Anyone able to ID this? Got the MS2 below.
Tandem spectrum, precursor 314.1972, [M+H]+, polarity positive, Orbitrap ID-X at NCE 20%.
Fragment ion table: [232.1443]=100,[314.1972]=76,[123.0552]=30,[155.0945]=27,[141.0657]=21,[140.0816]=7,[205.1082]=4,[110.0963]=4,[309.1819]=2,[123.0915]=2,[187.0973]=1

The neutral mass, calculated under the [M+H]+ assumption, is 314.1972 - 1.0073 = 313.1899 Da.
Exam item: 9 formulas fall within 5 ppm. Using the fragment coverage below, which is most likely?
C9H27N7O3S +1.0 ppm, 14%
C17H23N5O -1.1 ppm, 75%
C14H24FN5O2 -4.7 ppm, 32%
Chosen: C17H23N5O. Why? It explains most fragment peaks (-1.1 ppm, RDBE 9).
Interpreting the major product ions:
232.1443 C13H18N3O+, loss of C4H6N2
140.0816 C6H10N3O+, loss of C11H14N2
123.0552 C6H7N2O+, loss of C11H17N3
110.0963 C7H12N+, loss of C10H12N4O
Substructures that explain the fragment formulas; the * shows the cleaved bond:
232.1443 *C1CC2CCC(C1)N2C(=O)c1cc(C)n(C)n1
140.0816 *N(*)C(=O)c1cc(C)n(C)n1
123.0552 *C(=O)c1cc(C)n(C)n1
110.0963 *C1CC2CCC(C1)N2*
It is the C17H23N5O compound drawn as Cc1cnn(C2CC3CCC(C2)N3C(=O)c2cc(C)n(C)n2)c1.
